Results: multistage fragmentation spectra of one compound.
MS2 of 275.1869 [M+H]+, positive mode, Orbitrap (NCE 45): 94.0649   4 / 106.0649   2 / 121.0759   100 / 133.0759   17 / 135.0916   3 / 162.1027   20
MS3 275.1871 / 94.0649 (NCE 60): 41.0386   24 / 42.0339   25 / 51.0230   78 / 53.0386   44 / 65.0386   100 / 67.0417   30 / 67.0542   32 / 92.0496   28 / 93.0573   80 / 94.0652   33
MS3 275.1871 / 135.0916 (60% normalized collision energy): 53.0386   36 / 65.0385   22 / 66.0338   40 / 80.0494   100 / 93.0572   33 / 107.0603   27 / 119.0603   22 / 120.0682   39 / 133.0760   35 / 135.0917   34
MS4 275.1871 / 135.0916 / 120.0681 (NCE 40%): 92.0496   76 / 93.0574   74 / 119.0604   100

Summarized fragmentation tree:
C15H23N4O+, minus C9H15N3O gives C6H8N+
C15H23N4O+, minus C7H12N2O gives C8H11N2+, minus CH3 gives C7H8N2+
{"formula": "C15H22N4O", "smiles": "Nc1ccnc2c1CN(CC(=O)NCC1CCC1)CC2", "name": "2-(4-amino-5,6,7,8-tetrahydro-1,6-naphthyridin-6-yl)-N-(cyclobutylmethyl)acetamide"}
